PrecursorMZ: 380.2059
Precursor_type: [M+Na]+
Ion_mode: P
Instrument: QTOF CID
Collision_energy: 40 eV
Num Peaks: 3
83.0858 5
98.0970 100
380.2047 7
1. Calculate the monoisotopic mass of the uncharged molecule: 357.2165
2. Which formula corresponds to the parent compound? C19H27N5O2
3. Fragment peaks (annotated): 98.0970 C6H12N+; 83.0858 C6H11+
4. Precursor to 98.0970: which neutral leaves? C13H15N4NaO2
5. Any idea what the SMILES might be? Cn1cc(-c2nc(C3CCCCCN3C(=O)C3CCCCC3)no2)cn1
